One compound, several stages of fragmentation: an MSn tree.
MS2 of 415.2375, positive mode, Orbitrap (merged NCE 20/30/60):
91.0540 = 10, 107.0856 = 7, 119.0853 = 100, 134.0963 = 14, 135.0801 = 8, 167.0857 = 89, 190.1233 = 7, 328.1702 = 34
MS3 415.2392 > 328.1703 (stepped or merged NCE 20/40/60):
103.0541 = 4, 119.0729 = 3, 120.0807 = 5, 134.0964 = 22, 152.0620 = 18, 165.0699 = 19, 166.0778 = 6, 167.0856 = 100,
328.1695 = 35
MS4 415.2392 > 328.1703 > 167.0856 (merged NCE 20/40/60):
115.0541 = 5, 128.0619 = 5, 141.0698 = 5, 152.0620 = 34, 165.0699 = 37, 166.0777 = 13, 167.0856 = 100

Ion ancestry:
C27H31N2O2+ -(C4H9NO)-> C23H22NO+ -(C10H11NO)-> C13H11+
ADDUCT: [M+H]+
FORMULA: C27H30N2O2
SMILES: CN(C(=O)C(c1ccccc1)c1ccccc1)C(CN1CCC(O)C1)c1ccccc1
NAME: Asimadoline
